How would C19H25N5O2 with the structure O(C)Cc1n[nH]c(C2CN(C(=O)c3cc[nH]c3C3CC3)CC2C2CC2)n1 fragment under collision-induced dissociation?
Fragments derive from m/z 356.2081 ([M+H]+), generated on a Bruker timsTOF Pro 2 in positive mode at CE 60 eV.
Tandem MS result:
77.0393 / 19
79.0548 / 33
80.0499 / 3
94.0653 / 2
105.0577 / 4
106.0657 / 100
133.0642 / 2
133.0767 / 6
134.0645 / 12
147.0798 / 2
162.1031 / 7
CCS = 189.3
